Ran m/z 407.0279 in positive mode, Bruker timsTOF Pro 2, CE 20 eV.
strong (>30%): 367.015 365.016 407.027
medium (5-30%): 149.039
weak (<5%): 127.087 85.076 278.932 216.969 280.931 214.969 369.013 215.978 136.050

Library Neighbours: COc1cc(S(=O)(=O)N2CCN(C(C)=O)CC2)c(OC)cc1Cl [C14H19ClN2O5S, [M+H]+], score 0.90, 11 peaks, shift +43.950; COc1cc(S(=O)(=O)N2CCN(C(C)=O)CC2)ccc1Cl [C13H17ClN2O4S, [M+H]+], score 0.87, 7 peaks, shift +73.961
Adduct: [M+H]+
Formula: C14H19BrN2O5S
Fragments: 365.016 C12H18BrN2O4S+, 278.932 C8H8BrO4S+, 214.969 C8H8BrO2+, 127.087 C6H11N2O+, 85.076 C4H9N2+
Smiles: COc1cc(S(=O)(=O)N2CCN(C(C)=O)CC2)c(OC)cc1Br
